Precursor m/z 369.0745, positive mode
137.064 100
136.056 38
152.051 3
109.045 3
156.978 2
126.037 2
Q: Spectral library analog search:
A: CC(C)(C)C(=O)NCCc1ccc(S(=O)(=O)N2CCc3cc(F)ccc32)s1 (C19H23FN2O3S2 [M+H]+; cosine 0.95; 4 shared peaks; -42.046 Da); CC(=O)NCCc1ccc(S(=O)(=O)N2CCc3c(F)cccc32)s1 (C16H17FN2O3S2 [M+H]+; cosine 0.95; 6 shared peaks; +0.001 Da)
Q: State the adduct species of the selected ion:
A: [M+H]+
Q: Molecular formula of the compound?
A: C16H17FN2O3S2
Q: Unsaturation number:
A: 9
Q: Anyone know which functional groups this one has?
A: amide; aniline nitrogen; sulfonamide; benzene ring; thiophene; aryl fluoride
Q: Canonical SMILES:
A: CC(=O)NCCc1ccc(S(=O)(=O)N2CCc3cc(F)ccc32)s1
Q: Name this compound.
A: N-(2-{5-[(5-fluoro-2,3-dihydro-1H-indol-1-yl)sulfonyl]thiophen-2-yl}ethyl)acetamide
Q: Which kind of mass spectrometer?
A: Bruker timsTOF Pro 2
Q: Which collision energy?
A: 40 eV
Q: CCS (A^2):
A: 185.6
